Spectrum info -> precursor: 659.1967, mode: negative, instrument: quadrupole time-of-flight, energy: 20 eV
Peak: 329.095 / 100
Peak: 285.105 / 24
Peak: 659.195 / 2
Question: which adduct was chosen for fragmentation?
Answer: [2M-H]-
Question: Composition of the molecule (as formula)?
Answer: C17H15FN2O4
Question: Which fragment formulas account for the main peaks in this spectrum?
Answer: 329.095 C17H14FN2O4-
